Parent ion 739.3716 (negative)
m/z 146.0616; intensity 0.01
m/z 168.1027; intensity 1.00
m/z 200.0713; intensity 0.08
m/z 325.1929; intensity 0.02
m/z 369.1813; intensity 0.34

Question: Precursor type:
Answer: [2M-H]-
Question: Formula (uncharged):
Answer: C21H26N2O4
Question: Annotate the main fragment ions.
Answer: 369.1813 C21H25N2O4-, 200.0713 C12H10NO2-, 168.1027 C9H14NO2-
Question: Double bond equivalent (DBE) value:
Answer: 10
Question: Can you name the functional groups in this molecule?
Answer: carboxylic acid; amide; lactam; benzene ring; pyrrolidine
Question: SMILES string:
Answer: O=C1Cc2cc(CCCC(=O)N3C(C(=O)O)CC4CCCCC43)ccc2N1
Question: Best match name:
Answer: 1-[4-(2-oxo-2,3-dihydro-1H-indol-5-yl)butanoyl]-octahydro-1H-indole-2-carboxylic acid
Question: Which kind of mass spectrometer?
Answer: Bruker timsTOF Pro 2
Question: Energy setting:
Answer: 60 eV
Question: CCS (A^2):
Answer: 261.0
